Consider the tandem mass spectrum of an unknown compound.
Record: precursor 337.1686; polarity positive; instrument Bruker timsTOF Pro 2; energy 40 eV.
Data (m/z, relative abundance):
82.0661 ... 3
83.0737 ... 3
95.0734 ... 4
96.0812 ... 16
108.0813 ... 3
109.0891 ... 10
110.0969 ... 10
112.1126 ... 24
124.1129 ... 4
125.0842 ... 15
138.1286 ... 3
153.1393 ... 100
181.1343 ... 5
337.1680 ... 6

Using [M+H]+, the arithmetic 337.1686 - 1.0073 gives 336.1613 Da for M.
Of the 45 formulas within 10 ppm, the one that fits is C18H25ClN2O2 (+2.6 ppm, RDBE 7).
Diagnostic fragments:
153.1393 C9H17N2+, loss of C9H9ClO2
125.0842 C7H11NO+, loss of C11H15ClNO
112.1126 C7H14N+, loss of C11H12ClNO2
109.0891 C7H11N+, loss of C11H15ClNO2
96.0812 C6H10N+, loss of C12H16ClNO2
These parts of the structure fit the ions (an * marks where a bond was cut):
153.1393 *N1CCC2(CCN(C)CC2)C1
96.0812 *C1(*)CCN(C)CC1
Compound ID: 2-(2-chloro-6-methylphenoxy)-1-{8-methyl-2,8-diazaspiro[4.5]decan-2-yl}ethan-1-one; molecular formula C18H25ClN2O2; SMILES Cc1cccc(Cl)c1OCC(=O)N1CCC2(CCN(C)CC2)C1
